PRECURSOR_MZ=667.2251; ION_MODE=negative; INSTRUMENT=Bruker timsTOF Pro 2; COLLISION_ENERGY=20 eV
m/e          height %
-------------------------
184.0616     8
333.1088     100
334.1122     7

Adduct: [2M-H]-
Neutral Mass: 334.1165
Precursor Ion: C32H35N4O12-
Fragments: 333.1088 C16H17N2O6-, 184.0616 C8H10NO4-
Formula: C16H18N2O6
Rdbe: 9
Groups: carboxylic acid, amide, lactam, benzene ring, morpholine
Smiles: O=C(O)C1COCCN1C(=O)CCN1C(=O)COc2ccccc21
